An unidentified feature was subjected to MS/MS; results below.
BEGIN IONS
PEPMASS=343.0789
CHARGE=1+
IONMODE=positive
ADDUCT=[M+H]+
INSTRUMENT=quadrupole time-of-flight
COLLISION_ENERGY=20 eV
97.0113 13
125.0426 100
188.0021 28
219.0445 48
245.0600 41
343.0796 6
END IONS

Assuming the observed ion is [M+H]+, M is 343.0789 - 1.0073 = 342.0716 Da.
109 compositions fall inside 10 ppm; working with C14H18N2O4S2 (+2.4 ppm; RDBE 7).
Fragment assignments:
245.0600 C9H13N2O4S+, loss of C5H6S
219.0445 C7H11N2O4S+, loss of C7H8S
188.0021 C6H6NO4S+, loss of C8H13NS
125.0426 C7H9S+, loss of C7H10N2O4S
97.0113 C5H5S+, loss of C9H14N2O4S
Hence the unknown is CNS(=O)(=O)c1cc(C(=O)N(C)C(C)Cc2cccs2)co1, corresponding to C14H18N2O4S2.
